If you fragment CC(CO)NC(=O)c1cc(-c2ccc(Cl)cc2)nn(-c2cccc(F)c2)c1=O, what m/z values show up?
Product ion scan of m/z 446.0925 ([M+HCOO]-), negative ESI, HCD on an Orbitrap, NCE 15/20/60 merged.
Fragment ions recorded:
Intense [above 30% of base peak]	44.9978	100.0399 [C4H6NO2-]	400.0855 [C20H16ClFN3O3-]
